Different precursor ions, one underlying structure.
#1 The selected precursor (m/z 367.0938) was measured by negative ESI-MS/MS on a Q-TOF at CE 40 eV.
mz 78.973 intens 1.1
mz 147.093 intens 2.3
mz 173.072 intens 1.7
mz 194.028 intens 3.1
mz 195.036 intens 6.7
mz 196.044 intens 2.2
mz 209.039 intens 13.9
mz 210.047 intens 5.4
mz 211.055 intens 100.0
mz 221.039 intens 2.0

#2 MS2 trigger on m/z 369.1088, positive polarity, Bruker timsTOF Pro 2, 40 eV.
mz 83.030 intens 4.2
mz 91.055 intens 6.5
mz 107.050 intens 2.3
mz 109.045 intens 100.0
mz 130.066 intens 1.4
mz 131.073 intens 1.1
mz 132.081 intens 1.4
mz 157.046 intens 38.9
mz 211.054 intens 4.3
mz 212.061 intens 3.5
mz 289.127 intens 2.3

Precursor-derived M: 368.1011 from 367.0938 as [M-H]-, 368.1015 from 369.1088 as [M+H]+.
Formula	C17H18F2N2O3S
Fragments	from the [M-H]- precursor, 210.047 C9H10N2O2S-; 209.039 C9H9N2O2S-; 194.028 C9H8NO2S-
Name	1-{[2-(difluoromethoxy)phenyl]methyl}-1,2,3,4-tetrahydroquinoline-7-sulfonamide
Smiles	NS(=O)(=O)c1ccc2c(c1)N(Cc1ccccc1OC(F)F)CCC2
